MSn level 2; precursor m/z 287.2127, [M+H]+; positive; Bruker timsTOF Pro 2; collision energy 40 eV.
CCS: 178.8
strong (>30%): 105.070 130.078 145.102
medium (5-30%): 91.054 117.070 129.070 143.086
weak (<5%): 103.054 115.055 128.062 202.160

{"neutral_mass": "286.2045", "formula": "C18H26N2O", "precursor_ion": "C18H27N2O+", "rdbe": "7", "smiles": "Cc1ccccc1C1CC(N(C(=O)C(C)CN)C2CC2)C1", "name": "3-amino-N-cyclopropyl-2-methyl-N-[3-(2-methylphenyl)cyclobutyl]propanamide"}
